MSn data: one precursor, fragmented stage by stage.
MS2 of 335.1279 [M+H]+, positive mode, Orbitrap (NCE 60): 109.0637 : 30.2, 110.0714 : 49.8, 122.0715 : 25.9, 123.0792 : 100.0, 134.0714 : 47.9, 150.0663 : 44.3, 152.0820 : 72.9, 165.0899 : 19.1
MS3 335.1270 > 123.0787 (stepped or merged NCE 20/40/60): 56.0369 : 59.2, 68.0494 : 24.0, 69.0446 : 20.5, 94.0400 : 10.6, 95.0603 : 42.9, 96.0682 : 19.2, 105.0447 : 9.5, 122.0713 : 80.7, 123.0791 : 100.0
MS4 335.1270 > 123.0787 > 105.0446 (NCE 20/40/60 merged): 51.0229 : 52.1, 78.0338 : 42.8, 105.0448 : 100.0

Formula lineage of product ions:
C16H20ClN4O2+ -(C10H11ClNO2)-> C6H9N3+ -(H4N)-> C6H5N2+
{"formula": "C16H19ClN4O2", "smiles": "Cc1cc(Cl)ccc1OCC(=O)Nc1cn[nH]c1C1CCNC1"}
